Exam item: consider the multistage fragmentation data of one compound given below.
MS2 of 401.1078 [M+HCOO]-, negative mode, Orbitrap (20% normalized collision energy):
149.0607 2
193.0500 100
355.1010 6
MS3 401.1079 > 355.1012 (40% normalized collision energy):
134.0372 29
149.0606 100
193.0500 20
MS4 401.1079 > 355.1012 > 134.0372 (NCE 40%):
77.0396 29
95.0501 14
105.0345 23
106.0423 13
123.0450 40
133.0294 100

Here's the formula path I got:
C17H21O11- -(CH2O2)-> C16H19O9- -(C8H13O7)-> C8H6O2-
1. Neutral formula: C16H20O9
2. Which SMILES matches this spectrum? COc1ccc(C=CC(=O)O)c(OC2OC(CO)C(O)C(O)C2O)c1
3. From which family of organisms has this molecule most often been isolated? Asteraceae
